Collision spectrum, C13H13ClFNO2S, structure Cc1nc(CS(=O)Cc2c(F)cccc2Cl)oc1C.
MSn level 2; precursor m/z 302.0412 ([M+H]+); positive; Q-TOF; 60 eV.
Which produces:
Peak m/z;Relative;annotation
68.050;27.4;C4H6N+
69.034;8.3;
70.042;6.3;
82.066;12.0;C5H8N+
96.045;3.2;C5H6NO+
110.060;40.6;C6H8NO+
111.068;100.0;C6H9NO+
Collision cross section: 157.9
